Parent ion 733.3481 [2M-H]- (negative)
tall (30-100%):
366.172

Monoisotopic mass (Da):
367.1784
Suggest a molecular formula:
C22H25NO4
Product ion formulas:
366.172 C22H24NO4-
Suggested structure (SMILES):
O=C(O)c1cccc(CCNC(=O)C(OC2CCCC2)c2ccccc2)c1
Which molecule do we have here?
3-{2-[2-(cyclopentyloxy)-2-phenylacetamido]ethyl}benzoic acid
Instrument:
Bruker timsTOF Pro 2
Collision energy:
40 eV
Collision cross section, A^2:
271.2
